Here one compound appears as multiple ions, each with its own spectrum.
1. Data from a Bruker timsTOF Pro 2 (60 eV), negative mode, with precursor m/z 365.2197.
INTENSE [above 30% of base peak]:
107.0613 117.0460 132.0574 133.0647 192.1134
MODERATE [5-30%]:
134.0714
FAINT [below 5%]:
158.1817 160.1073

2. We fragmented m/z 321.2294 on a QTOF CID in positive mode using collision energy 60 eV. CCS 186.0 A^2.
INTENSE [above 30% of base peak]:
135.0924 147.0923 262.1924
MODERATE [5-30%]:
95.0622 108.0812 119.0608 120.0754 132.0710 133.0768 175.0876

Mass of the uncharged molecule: 320.2215 from 365.2197 as [M+HCOO]-, 320.2221 from 321.2294 as [M+H]+.
Question: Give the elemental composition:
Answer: C17H28N4O2
Question: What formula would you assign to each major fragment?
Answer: from the [M+HCOO]- precursor, 192.1134 C10H14N3O-; 134.0714 C7H8N3-; 132.0574 C7H6N3-; 117.0460 C7H5N2-; 107.0613 C6H7N2-
Question: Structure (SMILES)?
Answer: CC(C)(C)CNC(=O)CN1CCc2nc[nH]c2C12CCOCC2
